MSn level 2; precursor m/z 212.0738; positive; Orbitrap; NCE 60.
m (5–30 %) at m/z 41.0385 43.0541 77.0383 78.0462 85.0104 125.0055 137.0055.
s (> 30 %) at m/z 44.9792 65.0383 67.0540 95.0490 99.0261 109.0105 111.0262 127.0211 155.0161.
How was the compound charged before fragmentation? [M+H]+
Neutral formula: C10H13NO2S
Annotation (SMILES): CC(C)N1Cc2cc(C(=O)O)sc2C1
